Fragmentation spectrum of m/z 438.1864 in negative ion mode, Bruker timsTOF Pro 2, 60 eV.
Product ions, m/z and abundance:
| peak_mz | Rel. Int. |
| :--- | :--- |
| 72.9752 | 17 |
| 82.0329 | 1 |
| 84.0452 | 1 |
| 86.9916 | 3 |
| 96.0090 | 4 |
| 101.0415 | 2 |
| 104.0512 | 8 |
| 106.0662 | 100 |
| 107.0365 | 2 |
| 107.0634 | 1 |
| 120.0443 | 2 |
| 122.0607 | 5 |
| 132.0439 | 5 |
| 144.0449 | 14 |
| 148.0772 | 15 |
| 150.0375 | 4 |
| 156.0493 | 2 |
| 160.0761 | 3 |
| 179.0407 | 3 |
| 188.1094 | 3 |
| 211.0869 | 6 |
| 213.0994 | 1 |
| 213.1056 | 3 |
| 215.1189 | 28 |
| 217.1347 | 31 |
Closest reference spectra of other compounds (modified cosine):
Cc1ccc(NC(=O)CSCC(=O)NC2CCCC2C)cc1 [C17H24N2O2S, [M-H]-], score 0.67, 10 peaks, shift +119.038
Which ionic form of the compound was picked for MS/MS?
[M-H]-
Monoisotopic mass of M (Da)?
439.1930
Which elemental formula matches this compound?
C24H29N3O3S
Q: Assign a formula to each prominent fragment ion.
217.1347 C13H17N2O-, 215.1189 C13H15N2O-, 211.0869 C13H11N2O-, 148.0772 C9H10NO-, 132.0439 C8H6NO-, 106.0662 C7H8N-, 104.0512 C7H6N-, 72.9752 C2HOS-
Functional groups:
amide; thioether; benzene ring; piperidine
SMILES:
N(Cc1ccccc1)C(=O)C1CCN(C(=O)CSCC(=O)Nc2ccc(C)cc2)CC1
Which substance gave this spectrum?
N-benzyl-1-[2-({[(4-methylphenyl)carbamoyl]methyl}sulfanyl)acetyl]piperidine-4-carboxamide
